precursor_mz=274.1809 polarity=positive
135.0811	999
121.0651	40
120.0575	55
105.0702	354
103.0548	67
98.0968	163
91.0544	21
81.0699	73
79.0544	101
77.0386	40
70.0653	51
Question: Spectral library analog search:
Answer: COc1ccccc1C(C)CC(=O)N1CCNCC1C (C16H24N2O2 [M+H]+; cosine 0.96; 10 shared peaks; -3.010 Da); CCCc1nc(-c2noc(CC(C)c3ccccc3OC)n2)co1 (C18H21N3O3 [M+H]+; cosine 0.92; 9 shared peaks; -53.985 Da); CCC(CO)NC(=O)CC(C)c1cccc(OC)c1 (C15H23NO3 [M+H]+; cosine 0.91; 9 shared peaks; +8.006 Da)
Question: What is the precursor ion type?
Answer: [M+H-CH3OH]+
Question: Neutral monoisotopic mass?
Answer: 305.1991
Question: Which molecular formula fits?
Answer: C18H27NO3
Question: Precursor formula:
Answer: C17H24NO2+
Question: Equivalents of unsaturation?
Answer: 6
Question: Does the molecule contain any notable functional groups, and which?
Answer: amide; methoxy; benzene ring
Question: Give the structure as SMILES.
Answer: c1(OC)ccccc1C(C)CC(=O)NC(C)C1(OC)CCC1
Question: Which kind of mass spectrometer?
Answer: Bruker timsTOF Pro 2
Question: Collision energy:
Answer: 40 eV
Question: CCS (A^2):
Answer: 161.7
